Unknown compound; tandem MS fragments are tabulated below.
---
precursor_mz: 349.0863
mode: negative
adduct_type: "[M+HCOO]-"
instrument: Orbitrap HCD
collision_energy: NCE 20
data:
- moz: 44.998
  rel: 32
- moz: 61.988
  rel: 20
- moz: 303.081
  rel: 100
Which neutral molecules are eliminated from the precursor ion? CH2O2 (formic acid from the adduct) to 303.081. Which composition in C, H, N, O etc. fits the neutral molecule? C15H16N2O3S. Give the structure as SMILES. CS(=O)(=O)c1ccc(NCc2ccc(C(N)=O)cc2)cc1.
